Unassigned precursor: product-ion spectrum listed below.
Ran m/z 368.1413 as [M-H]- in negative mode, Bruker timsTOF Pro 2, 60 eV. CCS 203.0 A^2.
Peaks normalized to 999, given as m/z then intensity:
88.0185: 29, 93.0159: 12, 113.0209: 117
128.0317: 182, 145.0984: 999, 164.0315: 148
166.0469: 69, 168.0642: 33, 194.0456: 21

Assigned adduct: [M-H]-. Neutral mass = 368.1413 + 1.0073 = 369.1486 Da.
Candidate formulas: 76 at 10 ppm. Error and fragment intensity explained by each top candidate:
C15H21ClFN7O +1.5 ppm, 99%
C13H20FN9OS -2.7 ppm, 100%
C13H17F2N9O2 +3.4 ppm, 99%
C17H21F2N3O4 -3.9 ppm, 100%
Tie-break: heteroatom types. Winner C17H21F2N3O4 (-3.9 ppm, RDBE 8); runner-up C13H20FN9OS needs more element kinds.
Observed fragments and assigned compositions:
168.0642 C9H8F2N-, loss of C8H12N2O4
166.0469 C9H6F2N-, loss of C8H14N2O4
164.0315 C9H4F2N-, loss of C8H16N2O4
145.0984 C6H13N2O2-, loss of C11H7F2NO2
128.0317 C6H4F2N-, loss of C11H16N2O4
113.0209 C6H3F2-, loss of C11H17N3O4
The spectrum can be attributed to 2-{1-[1-(3,4-difluorophenyl)-2-oxopyrrolidin-3-yl]-N-[2-(dimethylamino)ethyl]formamido}acetic acid, C17H21F2N3O4, CN(C)CCN(CC(=O)O)C(=O)C1CCN(c2ccc(F)c(F)c2)C1=O.
